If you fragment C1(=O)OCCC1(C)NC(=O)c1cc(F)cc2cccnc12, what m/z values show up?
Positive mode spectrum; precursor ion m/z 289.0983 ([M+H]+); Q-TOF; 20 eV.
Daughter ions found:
strong (>30%): 174.035 [C10H5FNO+] 289.099 [C15H14FN2O3+]
medium (5-30%): 173.052 [C10H6FN2+] 192.046 231.094 [C13H12FN2O+] 243.093 [C14H12FN2O+] 261.104 [C14H14FN2O2+]
weak (<5%): 70.066 [C4H8N+]
